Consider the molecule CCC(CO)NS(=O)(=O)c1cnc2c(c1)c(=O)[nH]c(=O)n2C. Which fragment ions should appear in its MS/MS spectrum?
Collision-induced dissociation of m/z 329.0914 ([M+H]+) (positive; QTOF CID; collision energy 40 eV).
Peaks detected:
135.056; 27
136.052; 8
176.046; 22 <C8H6N3O2+>
177.054; 8
187.017; 25
194.057; 7
214.028; 100 <C7H8N3O3S+>
257.034; 27 <C8H9N4O4S+>
Collision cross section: 174.8
